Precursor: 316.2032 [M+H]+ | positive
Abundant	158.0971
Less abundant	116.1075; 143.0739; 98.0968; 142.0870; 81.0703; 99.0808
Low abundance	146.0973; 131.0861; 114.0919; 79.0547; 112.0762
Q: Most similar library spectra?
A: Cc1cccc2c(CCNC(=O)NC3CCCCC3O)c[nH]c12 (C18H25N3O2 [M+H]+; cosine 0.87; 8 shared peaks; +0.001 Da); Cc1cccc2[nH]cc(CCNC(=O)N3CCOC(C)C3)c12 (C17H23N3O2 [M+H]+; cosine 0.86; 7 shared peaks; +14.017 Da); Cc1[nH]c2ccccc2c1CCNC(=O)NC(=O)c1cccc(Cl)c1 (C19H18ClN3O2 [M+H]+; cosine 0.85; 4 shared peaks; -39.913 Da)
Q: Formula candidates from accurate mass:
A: C16H30NO3P (-1.3 ppm), C18H25N3O2 (+4.0 ppm), C15H29ClF3N (+5.9 ppm); 19 CHNOPSFCl formulas within 10 ppm
Q: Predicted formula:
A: C18H25N3O2
Q: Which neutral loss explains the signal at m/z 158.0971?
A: C7H14N2O2
Q: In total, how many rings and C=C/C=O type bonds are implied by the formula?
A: 8
Q: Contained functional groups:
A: alcohol, urea, benzene ring, indole, pyrrolidine
Q: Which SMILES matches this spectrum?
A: c1cc(C)cc2[nH]cc(CCNC(=O)N3CCC(C)C3CO)c12
Q: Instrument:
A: Bruker timsTOF Pro 2
Q: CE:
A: 40 eV
